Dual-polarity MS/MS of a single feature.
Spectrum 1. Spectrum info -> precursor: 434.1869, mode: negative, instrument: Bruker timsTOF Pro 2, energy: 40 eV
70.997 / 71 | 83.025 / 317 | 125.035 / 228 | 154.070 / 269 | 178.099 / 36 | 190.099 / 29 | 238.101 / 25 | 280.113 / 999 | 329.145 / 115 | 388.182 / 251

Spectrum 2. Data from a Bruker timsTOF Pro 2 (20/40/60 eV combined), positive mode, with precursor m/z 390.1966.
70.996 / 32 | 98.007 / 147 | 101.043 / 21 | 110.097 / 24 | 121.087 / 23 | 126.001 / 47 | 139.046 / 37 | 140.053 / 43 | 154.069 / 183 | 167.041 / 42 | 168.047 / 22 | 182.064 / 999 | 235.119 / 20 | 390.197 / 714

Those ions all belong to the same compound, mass 389.1887 from 434.1869 as [M+HCOO]-; 389.1893 from 390.1966 as [M+H]+.
Candidate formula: C19H27N5O2S. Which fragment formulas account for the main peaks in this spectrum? from the [M+HCOO]- precursor, 388.182 C19H26N5O2S-, 329.145 C17H21N4OS-, 280.113 C13H18N3O2S-, 154.070 C8H12NS-, 125.035 C5H5N2O2-. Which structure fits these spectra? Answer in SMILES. c1cc(C2CN(C(=O)c3sc(C(C)(C)C)nc3C)CC2NC(C)=O)n(C)n1.
